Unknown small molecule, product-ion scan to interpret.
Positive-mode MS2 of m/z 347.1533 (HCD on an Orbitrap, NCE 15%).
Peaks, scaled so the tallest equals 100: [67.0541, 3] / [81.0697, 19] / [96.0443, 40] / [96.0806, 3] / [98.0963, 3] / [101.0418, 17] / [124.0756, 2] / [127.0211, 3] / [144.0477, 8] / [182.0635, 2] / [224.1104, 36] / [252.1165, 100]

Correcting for [M+H]+, the parent compound comes out at 347.1533 - 1.0073 = 346.1460 Da.
Candidates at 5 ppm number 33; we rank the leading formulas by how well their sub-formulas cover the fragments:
C17H22N4O2S -0.9 ppm, 100%
C10H19FN10OS +3.5 ppm, 100%
C14H23FN4O3S -4.2 ppm, 100%
C14H20F2N4O4 +2.2 ppm, 88%
C9H24ClFN8OS -1.8 ppm, 80%
Fragment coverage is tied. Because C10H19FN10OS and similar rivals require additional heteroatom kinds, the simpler C17H22N4O2S is chosen (-0.9 ppm; RDBE 9).
Product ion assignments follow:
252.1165 C12H18N3OS+, loss of C5H5NO
98.0963 C6H12N+, loss of C11H11N3O2S
96.0443 C5H6NO+, loss of C12H17N3OS
81.0697 C6H9+, loss of C11H14N4O2S
Product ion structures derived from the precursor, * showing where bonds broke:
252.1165 *C1CCC(NC(=O)c2snnc2CCC)CC1
98.0963 *NC1CCC(*)CC1
96.0443 *Oc1ccccn1
81.0697 *C1CCC(*)CC1
The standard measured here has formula C17H22N4O2S and structure n1nc(CCC)c(C(=O)NC2CCC(Oc3ccccn3)CC2)s1.
